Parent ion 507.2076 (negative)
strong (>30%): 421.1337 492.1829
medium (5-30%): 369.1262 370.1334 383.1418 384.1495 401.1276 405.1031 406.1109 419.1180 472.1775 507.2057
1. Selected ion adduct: [M-H]-
2. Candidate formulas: C24H36ClF3N2O2S (+2.1 ppm), C15H32F3N8O6P (+2.8 ppm), C24H31ClF2N6O2 (-3.2 ppm), C25H29FN8OS (-4.0 ppm), C20H43ClFN2O3PS2 (+4.6 ppm); 162 CHNOPSFCl formulas within 5 ppm
3. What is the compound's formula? C24H31ClF2N6O2
4. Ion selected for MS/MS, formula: C24H30ClF2N6O2-
5. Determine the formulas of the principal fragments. 492.1829 C23H27ClF2N6O2-; 472.1775 C23H26ClFN6O2-
6. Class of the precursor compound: Organoheterocyclic compounds / Benzimidazoles
7. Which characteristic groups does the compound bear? alcohol, aniline nitrogen, benzene ring, piperidine, imidazole, pyrimidine, aryl chloride
8. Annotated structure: CC1CN(c2ncc(Cl)c(Nc3ccc4c(c3)n(CCC(C)(C)O)c(=O)n4C)n2)CC(C)C1(F)F
9. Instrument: Orbitrap ID-X
10. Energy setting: NCE 60
